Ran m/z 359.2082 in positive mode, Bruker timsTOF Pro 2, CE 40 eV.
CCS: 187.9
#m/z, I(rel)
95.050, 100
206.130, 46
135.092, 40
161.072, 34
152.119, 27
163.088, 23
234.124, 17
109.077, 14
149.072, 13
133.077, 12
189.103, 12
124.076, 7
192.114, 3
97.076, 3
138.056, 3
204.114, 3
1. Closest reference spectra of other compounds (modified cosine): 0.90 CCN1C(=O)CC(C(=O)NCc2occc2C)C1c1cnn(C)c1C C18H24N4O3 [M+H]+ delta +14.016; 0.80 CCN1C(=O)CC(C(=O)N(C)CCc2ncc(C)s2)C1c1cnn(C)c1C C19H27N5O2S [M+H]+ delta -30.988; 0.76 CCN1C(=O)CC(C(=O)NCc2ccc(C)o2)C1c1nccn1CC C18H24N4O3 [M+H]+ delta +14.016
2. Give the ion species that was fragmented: [M+H]+
3. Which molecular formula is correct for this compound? C19H26N4O3
4. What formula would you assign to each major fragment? 234.124 C12H16N3O2+; 206.130 C11H16N3O+; 163.088 C9H11N2O+; 161.072 C9H9N2O+; 152.119 C8H14N3+; 135.092 C8H11N2+; 109.077 C6H9N2+; 95.050 C6H7O+
5. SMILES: CCN1C(=O)CC(C(=O)N(C)Cc2occc2C)C1c1cnn(C)c1C
